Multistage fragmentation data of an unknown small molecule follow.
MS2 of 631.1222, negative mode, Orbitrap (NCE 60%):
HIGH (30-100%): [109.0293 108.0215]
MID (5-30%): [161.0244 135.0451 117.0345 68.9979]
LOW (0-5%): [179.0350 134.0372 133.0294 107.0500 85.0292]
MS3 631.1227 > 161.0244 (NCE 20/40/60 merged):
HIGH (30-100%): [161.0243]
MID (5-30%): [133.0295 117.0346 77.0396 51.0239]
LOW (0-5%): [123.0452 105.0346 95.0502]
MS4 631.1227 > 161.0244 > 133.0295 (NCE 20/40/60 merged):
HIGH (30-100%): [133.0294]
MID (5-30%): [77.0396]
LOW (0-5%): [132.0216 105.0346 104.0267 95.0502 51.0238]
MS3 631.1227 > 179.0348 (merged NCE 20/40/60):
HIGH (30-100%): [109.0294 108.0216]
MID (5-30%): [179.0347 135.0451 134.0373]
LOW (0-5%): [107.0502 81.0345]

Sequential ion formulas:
C30H28ClO13- -(C21H23ClO10)-> C9H5O3- -(CO)-> C8H5O2-
C30H28ClO13- -(C21H21ClO9)-> C9H7O4-
1. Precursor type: [M+Cl]-
2. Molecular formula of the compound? C30H28O13
3. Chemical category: Lipids and lipid-like molecules > Saccharolipids
4. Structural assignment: O=C1C=CC(O)(C=CC(=O)OCC2OC(Oc3ccc(O)cc3)C(O)C(OC(=O)C=CC3(O)C=CC(=O)C=C3)C2O)C=C1
